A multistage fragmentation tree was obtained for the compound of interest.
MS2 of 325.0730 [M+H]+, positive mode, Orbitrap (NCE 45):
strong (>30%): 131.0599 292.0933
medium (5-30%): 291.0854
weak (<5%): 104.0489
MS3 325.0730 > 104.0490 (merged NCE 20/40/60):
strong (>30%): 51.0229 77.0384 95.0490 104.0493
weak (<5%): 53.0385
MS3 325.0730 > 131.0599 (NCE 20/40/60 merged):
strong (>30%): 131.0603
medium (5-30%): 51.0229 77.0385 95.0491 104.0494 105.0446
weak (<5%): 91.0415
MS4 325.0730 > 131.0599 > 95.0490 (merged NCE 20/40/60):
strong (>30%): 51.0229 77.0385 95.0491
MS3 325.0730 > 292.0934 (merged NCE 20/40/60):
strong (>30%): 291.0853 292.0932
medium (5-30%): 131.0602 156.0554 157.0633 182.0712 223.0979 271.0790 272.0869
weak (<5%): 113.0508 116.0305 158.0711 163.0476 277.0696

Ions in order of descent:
C14H12F3N4S+ -(C6H5F3N2S)-> C8H7N2+
C14H12F3N4S+ -(HS)-> C14H11F3N4+
Molecular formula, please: C14H11F3N4S
Candidate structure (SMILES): Cc1cc(C(F)(F)F)nc(SCc2nc3ccccc3[nH]2)n1
